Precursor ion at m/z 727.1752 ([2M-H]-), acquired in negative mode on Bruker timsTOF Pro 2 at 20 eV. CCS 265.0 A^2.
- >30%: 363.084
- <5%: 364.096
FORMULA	C17H20N2O3S2
